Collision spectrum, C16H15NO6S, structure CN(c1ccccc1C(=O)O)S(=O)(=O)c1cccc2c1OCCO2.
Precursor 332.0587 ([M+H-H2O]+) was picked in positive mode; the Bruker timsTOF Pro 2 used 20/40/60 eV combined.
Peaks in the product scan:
>30%: 107.0129 [C6H3O2+] / 135.0444 [C8H7O2+] / 199.0061 [C8H7O4S+] / 268.0971 | 5-30%: 79.0179 [C5H3O+] / 212.0710 / 240.0653 / 332.0606 [C16H14NO5S+] | <5%: 77.0388 [C6H5+] / 104.0506 [C7H6N+] / 184.0741 / 201.0020
Ion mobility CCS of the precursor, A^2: 160.6
